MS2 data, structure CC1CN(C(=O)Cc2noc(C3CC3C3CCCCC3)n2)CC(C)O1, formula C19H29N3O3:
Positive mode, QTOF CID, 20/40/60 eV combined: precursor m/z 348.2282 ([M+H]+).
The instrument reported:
strong (>30%): 348.2288 [C19H30N3O3+]
medium (5-30%): 91.0547 98.0968 [C6H12N+] 116.1075 [C6H14NO+] 142.0869 [C7H12NO2+] 198.1242 [C9H16N3O2+] 252.1350 [C12H18N3O3+]
weak (<5%): 79.0551 [C6H7+] 81.0706 [C6H9+] 84.0451 [C4H6NO+] 105.0701 109.0400 [C5H5N2O+] 114.0918 [C6H12NO+] 133.1015 153.1028 234.1242 [C12H16N3O2+] 290.1870 [C16H24N3O2+] 330.2173 [C19H28N3O2+]
CCS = 196.9
